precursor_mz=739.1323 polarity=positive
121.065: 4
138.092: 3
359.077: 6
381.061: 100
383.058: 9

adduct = [2M+Na]+
neutral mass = 358.0711
formula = C14H13F3N4O2S
precursor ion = C28H26F6N8NaO4S2+
smiles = CC(C)n1cc(C#N)c(NS(=O)(=O)c2ccccc2C(F)(F)F)n1
instrument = Bruker timsTOF Pro 2
collision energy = 40 eV
ccs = 252.4
